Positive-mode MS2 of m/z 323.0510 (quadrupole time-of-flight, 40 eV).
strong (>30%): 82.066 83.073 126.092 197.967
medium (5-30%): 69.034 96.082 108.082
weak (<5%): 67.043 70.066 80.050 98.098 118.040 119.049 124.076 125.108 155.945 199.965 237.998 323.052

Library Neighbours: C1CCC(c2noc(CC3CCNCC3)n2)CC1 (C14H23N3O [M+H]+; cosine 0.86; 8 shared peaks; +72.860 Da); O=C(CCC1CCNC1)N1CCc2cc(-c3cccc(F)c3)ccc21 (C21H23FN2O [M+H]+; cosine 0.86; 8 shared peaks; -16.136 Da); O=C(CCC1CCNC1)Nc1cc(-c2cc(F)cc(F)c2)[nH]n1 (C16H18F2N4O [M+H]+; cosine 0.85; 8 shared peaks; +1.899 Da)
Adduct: [M+H]+
Formula: C13H15BrN4O
Fragments: 197.967 C6H5BrN3+, 83.073 C5H9N+, 82.066 C5H8N+
Smiles: CN1CCC(Cc2nc(-c3cncc(Br)c3)no2)C1
